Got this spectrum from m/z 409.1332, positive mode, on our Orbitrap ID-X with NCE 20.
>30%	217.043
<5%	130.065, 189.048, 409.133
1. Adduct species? [M+H]+
2. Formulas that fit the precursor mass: C21H20N4O3S (+0.8 ppm), C14H30Cl2N2O5S (+1.7 ppm), C16H24O12 (-2.1 ppm), C12H26ClFN4O6S (+3.3 ppm), C13H25FO13 (-4.9 ppm); 98 CHNOPSFCl formulas within 5 ppm
3. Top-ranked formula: C21H20N4O3S
4. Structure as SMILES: CCOc1ccc(-c2noc(CSc3nccn3-c3ccccc3)n2)cc1OC
